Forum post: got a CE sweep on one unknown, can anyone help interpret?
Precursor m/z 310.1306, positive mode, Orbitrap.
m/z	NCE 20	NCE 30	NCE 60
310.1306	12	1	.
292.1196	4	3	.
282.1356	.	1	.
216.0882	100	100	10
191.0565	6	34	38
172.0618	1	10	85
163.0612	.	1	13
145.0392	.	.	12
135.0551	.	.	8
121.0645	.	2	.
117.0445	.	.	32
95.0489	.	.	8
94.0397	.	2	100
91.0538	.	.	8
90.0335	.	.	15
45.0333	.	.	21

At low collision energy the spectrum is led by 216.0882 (C10H10N5O+); at high energy, 94.0397 (C4H4N3+) takes over.
- Adduct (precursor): [M+H]+
- Fragment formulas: 216.0882 C10H10N5O+, 172.0618 C8H6N5+, 94.0397 C4H4N3+, 45.0333 C2H5O+
- What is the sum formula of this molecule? C16H15N5O2
- Structure, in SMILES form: O=C(NCCOc1ccccc1)c1ccc(-n2cccn2)nn1
